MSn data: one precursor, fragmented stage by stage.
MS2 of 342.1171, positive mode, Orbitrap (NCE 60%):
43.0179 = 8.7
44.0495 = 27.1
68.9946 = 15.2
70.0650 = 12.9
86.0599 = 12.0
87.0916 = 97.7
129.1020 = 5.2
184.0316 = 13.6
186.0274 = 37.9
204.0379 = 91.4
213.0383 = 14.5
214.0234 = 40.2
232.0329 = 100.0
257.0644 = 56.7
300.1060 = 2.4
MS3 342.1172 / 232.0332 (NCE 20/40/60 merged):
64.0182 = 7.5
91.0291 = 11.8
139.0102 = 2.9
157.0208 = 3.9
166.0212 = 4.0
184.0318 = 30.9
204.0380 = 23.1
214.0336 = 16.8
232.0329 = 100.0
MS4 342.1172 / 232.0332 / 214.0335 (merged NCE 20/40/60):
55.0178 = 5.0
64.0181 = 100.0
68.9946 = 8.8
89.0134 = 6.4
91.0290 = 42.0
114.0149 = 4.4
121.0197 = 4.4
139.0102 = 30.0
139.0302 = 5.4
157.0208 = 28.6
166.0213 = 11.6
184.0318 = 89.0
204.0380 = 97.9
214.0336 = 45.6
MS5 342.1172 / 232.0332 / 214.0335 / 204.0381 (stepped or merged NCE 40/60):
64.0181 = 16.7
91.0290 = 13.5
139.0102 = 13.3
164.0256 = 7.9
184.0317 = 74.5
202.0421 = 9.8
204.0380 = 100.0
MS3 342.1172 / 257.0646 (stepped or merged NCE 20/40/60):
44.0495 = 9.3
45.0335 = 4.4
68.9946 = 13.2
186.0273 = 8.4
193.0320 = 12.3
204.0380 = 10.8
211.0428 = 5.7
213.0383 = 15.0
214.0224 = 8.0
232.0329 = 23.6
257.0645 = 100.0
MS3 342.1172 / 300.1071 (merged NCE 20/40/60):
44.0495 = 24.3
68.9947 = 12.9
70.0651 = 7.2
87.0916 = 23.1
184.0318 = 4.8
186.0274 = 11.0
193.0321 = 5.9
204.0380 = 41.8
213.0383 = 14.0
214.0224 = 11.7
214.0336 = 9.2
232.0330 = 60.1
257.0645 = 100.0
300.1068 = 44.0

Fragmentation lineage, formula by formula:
C14H15F3N5O2+, minus C4H7NO gives C10H8F3N4O+
C14H15F3N5O2+, minus C2H2O gives C12H13F3N5O+
Which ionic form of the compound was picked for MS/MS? [M+H]+. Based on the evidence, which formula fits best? C14H14F3N5O2. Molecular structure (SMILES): CC(=O)N1CCN(C(=O)c2cncc3[nH]c(C(F)(F)F)nc23)CC1.
